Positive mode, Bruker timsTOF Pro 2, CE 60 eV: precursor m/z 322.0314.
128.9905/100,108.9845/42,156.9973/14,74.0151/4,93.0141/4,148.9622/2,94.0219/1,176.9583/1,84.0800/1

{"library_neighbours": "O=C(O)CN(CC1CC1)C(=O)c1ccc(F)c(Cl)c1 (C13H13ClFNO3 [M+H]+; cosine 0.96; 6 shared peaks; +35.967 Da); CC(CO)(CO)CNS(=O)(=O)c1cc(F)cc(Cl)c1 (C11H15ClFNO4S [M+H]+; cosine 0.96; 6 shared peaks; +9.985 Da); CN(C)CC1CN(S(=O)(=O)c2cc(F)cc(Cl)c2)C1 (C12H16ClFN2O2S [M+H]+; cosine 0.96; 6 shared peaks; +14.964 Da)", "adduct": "[M+H]+", "candidate_formulas": "C12H13ClFNO4S (+1.1 ppm), C8H18Cl2N3O2PS (+2.1 ppm), C9H11ClF3NO6 (+4.4 ppm); 83 CHNOPSFCl formulas within 10 ppm", "formula": "C12H13ClFNO4S", "smiles": "CC1(C(=O)O)CCN(S(=O)(=O)c2cc(F)ccc2Cl)C1"}
